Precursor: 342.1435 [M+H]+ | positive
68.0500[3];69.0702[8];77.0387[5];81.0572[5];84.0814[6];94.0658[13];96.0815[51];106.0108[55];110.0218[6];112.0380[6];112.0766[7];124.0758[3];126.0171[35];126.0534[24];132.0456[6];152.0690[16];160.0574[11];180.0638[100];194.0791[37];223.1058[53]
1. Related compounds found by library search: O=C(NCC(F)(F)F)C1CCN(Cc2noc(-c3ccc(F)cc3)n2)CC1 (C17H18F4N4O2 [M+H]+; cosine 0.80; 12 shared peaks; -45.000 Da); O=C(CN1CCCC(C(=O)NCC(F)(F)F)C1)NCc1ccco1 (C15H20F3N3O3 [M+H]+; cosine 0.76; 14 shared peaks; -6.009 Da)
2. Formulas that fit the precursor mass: C12H28N3O2PS2 (+0.5 ppm), C16H18F3N3O2 (+3.3 ppm), C9H21FN7O4P (-4.2 ppm), C12H25Cl2N5O2 (-6.8 ppm), C16H24ClN3OS (+9.9 ppm); 56 CHNOPSFCl formulas within 10 ppm
3. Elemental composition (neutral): C16H18F3N3O2
4. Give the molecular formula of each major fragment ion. 223.1058 C9H14F3N2O+, 180.0638 C7H9F3NO+, 106.0108 C3H2F2NO+
5. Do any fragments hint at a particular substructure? 84.0814 = tetrahydropyridinium (piperidine type)
6. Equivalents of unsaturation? 8
7. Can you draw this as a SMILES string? O=C(NCC(F)(F)F)C1CCN(Cc2nc3ccccc3o2)CC1
8. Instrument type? Bruker timsTOF Pro 2
9. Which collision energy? 60 eV
10. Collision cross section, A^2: 177.9
